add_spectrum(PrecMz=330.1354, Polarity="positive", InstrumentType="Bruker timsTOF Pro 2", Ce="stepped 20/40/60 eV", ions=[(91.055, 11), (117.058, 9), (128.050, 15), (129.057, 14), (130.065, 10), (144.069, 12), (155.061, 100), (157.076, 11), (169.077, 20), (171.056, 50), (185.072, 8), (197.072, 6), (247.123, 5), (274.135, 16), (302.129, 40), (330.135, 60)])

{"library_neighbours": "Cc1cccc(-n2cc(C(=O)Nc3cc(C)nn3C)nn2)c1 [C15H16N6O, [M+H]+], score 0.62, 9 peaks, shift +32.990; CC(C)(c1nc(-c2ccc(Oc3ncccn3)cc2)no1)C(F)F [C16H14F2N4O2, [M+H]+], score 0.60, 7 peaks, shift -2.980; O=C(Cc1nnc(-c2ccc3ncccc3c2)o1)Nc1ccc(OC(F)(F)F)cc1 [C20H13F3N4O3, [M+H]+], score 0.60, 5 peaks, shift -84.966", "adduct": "[M+H]+", "formula": "C19H15N5O", "precursor_ion": "C19H16N5O+", "fragments": "171.056 C10H7N2O+; 155.061 C10H7N2+; 144.069 C9H8N2+; 129.057 C9H7N+; 128.050 C9H6N+", "groups": "amide; benzene ring; pyridine", "name": "1-benzyl-N-(isoquinolin-5-yl)-1H-1,2,3-triazole-4-carboxamide", "smiles": "c1c(C(=O)Nc2cccc3cnccc23)nnn1Cc1ccccc1"}
